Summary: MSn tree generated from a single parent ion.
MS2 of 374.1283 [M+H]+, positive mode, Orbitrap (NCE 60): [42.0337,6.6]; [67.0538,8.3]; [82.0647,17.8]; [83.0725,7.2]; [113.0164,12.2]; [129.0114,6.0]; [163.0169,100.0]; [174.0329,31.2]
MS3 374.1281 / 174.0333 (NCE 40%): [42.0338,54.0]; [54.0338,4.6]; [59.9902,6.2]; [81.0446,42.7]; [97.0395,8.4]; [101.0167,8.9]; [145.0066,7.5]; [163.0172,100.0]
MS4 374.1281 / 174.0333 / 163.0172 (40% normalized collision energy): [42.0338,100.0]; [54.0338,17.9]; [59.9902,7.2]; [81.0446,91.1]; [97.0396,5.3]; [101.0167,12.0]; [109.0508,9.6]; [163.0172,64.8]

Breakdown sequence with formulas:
C17H20N5O3S+, minus C12H12N2O gives C5H8N3O2S+
Q: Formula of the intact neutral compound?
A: C17H19N5O3S
Q: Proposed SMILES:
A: Cn1cnc(S(=O)(=O)N2CCC(C(=O)Nc3cccc(C#N)c3)CC2)c1
